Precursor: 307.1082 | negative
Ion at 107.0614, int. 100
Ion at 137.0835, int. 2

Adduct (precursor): [M+Cl]-. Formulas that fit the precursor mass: C15H19F3O (0.0 ppm), C13H16N6O (+0.9 ppm), C9H21FN2O6 (+1.6 ppm), C11H21N4O2P (-5.2 ppm), C17H20O3 (-9.0 ppm); 18 CHNOPSFCl formulas within 10 ppm. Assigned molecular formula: C13H16N6O. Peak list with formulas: 107.0614 C6H7N2-. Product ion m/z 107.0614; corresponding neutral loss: C7H9ClN4O. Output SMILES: Cc1ccc(NC(=O)NC2CCc3ncnn3C2)cn1. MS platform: Bruker timsTOF Pro 2. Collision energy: 60 eV. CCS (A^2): 245.9.
